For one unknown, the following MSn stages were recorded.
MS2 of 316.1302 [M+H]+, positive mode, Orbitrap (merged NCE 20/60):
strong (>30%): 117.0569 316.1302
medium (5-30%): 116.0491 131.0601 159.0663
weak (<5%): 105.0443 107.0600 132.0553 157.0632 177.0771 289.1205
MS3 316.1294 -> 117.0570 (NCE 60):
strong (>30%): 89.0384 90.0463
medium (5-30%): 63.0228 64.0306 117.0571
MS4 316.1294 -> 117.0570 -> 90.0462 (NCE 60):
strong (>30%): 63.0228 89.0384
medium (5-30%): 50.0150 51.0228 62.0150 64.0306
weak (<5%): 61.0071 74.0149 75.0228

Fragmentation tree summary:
C17H14N7+ -(C9H7N6)-> C8H7N+ -(CHN)-> C7H6+
{"formula": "C17H13N7", "smiles": "Cn1nccc1-c1ccnc2nc(-c3c[nH]c4ccccc34)nn12"}
